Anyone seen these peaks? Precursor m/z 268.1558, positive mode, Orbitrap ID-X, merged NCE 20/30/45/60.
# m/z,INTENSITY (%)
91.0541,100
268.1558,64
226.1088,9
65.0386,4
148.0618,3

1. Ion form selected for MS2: [M+H]+
2. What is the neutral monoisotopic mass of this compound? 267.1484
3. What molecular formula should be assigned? C15H17N5
4. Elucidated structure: CC(C)n1cnc2c(NCc3ccccc3)ncnc21
